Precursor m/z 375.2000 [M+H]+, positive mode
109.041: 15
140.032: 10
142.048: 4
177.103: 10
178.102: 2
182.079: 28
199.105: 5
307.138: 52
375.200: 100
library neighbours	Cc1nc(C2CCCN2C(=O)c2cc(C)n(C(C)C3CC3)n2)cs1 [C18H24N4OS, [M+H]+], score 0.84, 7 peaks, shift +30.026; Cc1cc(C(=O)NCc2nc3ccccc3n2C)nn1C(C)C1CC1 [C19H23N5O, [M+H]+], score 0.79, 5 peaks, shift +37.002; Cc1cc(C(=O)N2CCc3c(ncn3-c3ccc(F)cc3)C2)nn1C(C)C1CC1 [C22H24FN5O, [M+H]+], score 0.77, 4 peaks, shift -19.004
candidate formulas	C13H31ClN4O6 (-1.3 ppm), C20H24F2N4O (+2.4 ppm), C11H30N6O6S (-5.4 ppm), C10H28ClFN10S (+9.5 ppm); 65 CHNOPSFCl formulas within 10 ppm
formula	C20H24F2N4O
fragments	307.138 C15H17F2N4O+; 199.105 C10H13F2N2+; 182.079 C10H10F2N+; 177.103 C10H13N2O+; 142.048 C7H6F2N+; 140.032 C7H4F2N+; 109.041 C5H5N2O+
smiles	C1CC1C(C)n1nc(C(=O)NC2CCN(c3c(F)cccc3F)C2)cc1C
instrument	Bruker timsTOF Pro 2
collision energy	stepped 20/40/60 eV
ccs	194.1
